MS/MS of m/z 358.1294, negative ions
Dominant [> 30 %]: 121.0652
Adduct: [M-H]-
Formula: C19H21NO6
Smiles: Cc1ccc(OCc2ccc(C(=O)N3CCOCC3C(=O)O)o2)c(C)c1
Name: 4-{5-[(2,4-dimethylphenoxy)methyl]furan-2-carbonyl}morpholine-3-carboxylic acid
Instrument: Bruker timsTOF Pro 2
Collision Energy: 60 eV
Ccs: 187.8
